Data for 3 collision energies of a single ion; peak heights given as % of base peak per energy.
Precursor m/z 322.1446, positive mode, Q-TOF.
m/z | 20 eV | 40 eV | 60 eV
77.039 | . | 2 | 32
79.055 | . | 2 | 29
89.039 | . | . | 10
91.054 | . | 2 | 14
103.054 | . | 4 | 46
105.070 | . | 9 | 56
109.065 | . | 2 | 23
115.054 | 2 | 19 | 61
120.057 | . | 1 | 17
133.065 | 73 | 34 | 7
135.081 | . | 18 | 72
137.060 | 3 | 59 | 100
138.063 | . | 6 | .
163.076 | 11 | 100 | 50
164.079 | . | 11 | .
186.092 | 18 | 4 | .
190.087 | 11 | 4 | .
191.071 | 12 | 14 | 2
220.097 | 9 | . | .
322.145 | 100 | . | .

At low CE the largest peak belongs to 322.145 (C20H20NO3+); by high CE, 137.060 (C8H9O2+) is largest.
adduct	[M+H]+
formula	C20H19NO3
smiles	COc1ccc2c(c1)OCC(C(=O)NCC#Cc1ccccc1)C2
